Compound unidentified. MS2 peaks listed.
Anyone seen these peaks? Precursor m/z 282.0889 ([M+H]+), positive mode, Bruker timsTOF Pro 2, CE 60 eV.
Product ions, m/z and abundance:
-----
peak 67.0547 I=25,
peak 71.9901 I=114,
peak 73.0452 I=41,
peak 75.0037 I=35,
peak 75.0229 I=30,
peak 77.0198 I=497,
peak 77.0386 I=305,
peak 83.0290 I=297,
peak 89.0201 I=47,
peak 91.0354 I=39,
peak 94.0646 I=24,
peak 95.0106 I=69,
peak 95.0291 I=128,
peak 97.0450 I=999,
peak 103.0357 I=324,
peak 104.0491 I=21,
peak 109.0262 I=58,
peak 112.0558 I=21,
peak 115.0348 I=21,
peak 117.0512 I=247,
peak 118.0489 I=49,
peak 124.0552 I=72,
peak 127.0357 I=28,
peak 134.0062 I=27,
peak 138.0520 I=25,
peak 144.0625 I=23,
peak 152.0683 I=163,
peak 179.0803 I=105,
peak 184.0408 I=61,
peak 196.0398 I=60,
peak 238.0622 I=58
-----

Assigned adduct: [M+H]+. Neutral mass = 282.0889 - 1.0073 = 281.0816 Da.
Considering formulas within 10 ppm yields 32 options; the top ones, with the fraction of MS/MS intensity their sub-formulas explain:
C10H14F3N3OS +2.3 ppm, 98%
C10H17F2N3S2 -5.6 ppm, 91%
C10H9F2N7O -7.3 ppm, 95%
C11H15F3NO2P +8.4 ppm, 93%
Fragments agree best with C10H14F3N3OS, which has 4 rings plus double bonds and a +2.3 ppm error.
Major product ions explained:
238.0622 C8H11F3N3S+, loss of C2H4O
152.0683 C6H9F3N+, loss of C4H6N2OS
117.0512 C6H7F2+, loss of C4H8FN3OS
109.0262 C4H4F3+, loss of C6H11N3OS
103.0357 C5H5F2+, loss of C5H10FN3OS
97.0450 C6H6F+, loss of C4H9F2N3OS
95.0106 C3H2F3+, loss of C7H13N3OS
83.0290 C5H4F+, loss of C5H11F2N3OS
77.0198 C3H3F2+, loss of C7H12FN3OS
In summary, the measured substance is COCc1nnc(N2CCC(C(F)(F)F)CC2)s1, of composition C10H14F3N3OS.
